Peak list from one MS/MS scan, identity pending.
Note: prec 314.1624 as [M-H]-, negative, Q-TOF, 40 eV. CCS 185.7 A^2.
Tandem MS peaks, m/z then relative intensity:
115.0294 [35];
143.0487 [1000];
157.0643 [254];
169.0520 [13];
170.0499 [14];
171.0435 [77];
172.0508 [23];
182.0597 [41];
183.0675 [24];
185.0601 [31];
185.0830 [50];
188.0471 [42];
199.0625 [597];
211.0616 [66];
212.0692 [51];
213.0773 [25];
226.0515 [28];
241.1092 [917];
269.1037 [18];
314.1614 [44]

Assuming [M-H]-, what neutral mass results? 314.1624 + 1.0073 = 315.1697 Da.
Even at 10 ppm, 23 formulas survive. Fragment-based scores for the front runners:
C16H21N5O2 +0.5 ppm, 100%
C11H21F4N5O +4.6 ppm, 75%
C15H25NO6 +4.7 ppm, 54%
C9H26FN7S2 +6.9 ppm, 55%
C14H20F3N5 +8.2 ppm, 94%
Fragment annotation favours C16H21N5O2, with a +0.5 ppm error and RDBE of 9.
Main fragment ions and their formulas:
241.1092 C13H13N4O-, loss of C3H7NO
211.0616 C11H7N4O-, loss of C5H13NO
199.0625 C10H7N4O-, loss of C6H13NO
157.0643 C11H9O-, loss of C5H11N5O
143.0487 C10H7O-, loss of C6H13N5O
The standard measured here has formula C16H21N5O2 and structure N(C)(C)C(=O)CN(CCC)C(=O)c1ccc(-c2ncn[nH]2)cc1.
